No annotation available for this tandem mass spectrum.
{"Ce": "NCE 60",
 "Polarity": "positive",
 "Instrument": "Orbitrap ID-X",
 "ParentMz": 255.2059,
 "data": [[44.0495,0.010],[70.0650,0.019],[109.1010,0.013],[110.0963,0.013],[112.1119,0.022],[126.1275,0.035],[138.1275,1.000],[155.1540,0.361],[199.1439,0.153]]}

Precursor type [M+H]+; M(neutral) = 255.2059 - 1.0073 = 254.1986 Da.
5 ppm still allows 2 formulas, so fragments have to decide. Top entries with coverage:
C7H23FN8O +2.9 ppm, 1%
C14H26N2O2 -3.2 ppm, 100%
Checked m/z 138.1275 again - fits C9H16N+ under C14H26N2O2, nothing fits under C7H23FN8O.
Of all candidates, C14H26N2O2 explains the product ions best (-3.2 ppm, RDBE 3).
Observed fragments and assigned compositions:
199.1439 C10H19N2O2+, loss of butene (C4H8)
155.1540 C9H19N2+, loss of C5H8O2 (Boc group as isobutene + CO2)
138.1275 C9H16N+, loss of C5H11NO2
126.1275 C8H16N+, loss of C6H11NO2
Parts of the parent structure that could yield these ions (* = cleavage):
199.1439 *OC(=O)N1CCC2(CCNCC2)CC1
155.1540 *N1CCC2(CCNCC2)CC1
138.1275 *CCC1(CC*)CCNCC1
Taken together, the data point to C(=O)(OC(C)(C)C)N1CCC2(CCNCC2)CC1 (C14H26N2O2).
